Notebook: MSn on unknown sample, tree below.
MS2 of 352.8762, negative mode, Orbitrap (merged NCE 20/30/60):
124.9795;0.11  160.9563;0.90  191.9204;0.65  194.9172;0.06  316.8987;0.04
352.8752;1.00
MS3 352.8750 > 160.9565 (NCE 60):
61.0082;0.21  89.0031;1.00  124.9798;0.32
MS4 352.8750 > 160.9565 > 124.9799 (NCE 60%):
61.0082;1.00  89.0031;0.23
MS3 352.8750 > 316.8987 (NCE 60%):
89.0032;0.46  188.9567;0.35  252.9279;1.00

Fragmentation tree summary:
C12H5Cl4O2S- -(C6H2Cl2OS)-> C6H3Cl2O- -(ClH)-> C6H2ClO-
C12H5Cl4O2S- -(ClH)-> C12H4Cl3O2S-
What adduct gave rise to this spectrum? [M-H]-. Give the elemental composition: C12H6Cl4O2S. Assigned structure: Oc1c(Cl)cc(Cl)cc1Sc1cc(Cl)cc(Cl)c1O. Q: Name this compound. bithionol.
